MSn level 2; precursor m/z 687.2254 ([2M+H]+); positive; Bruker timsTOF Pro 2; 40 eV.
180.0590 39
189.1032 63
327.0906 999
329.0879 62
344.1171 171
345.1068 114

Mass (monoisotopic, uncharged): 343.1088
MolecularFormula: C18H18ClN3O2
Note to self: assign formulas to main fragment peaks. 180.0590 C10H11ClN+
Annotated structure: NC(=O)c1cccc(NC2CCCN(c3ccccc3Cl)C2=O)c1
What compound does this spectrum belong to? 3-{[1-(2-chlorophenyl)-2-oxopiperidin-3-yl]amino}benzamide
